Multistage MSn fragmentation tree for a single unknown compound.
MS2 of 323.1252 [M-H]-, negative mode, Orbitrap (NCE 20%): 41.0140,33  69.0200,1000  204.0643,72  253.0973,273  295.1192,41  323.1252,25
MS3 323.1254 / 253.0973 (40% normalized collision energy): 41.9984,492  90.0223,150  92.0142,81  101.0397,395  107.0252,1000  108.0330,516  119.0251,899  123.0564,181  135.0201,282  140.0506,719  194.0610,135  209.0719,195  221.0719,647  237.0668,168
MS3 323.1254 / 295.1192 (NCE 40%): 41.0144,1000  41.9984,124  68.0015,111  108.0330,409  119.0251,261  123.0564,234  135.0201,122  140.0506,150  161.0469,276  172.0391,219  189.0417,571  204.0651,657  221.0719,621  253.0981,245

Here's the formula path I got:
C16H15N6O2-, minus CH2N4 gives C15H13N2O2-
C16H15N6O2-, minus N2 gives C16H15N4O2-
FORMULA: C16H16N6O2
SMILES: COc1ncccc1NC(=O)C(Cc1ccccc1)n1cnnn1
